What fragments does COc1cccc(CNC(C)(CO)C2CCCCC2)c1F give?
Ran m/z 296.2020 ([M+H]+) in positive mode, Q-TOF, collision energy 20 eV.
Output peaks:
(81.0701,6.5)(C6H9+) (123.1171,11.1)(C9H15+) (139.0559,100.0)(C8H8FO+) (156.0825,80.7)(C8H11FNO+) (296.2023,23.0)(C17H27FNO2+)
CCS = 171.8
